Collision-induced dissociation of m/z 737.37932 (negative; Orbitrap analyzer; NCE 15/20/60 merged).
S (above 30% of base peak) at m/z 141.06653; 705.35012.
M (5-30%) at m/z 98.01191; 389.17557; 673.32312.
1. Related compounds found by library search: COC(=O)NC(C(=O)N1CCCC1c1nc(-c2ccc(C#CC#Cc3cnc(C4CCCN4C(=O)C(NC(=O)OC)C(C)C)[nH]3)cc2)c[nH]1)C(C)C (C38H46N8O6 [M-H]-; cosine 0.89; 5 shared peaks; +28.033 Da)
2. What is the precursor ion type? [M-H]-
3. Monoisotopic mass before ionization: 738.3853
4. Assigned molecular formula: C40H50N8O6
5. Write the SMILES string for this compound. COC(=O)NC(C(=O)N1CCCC1c1ncc(-c2ccc(-c3ccc(-c4cnc(C5CCCN5C(=O)C(NC(=O)OC)C(C)C)[nH]4)cc3)cc2)[nH]1)C(C)C
6. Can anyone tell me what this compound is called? Daclatasvir
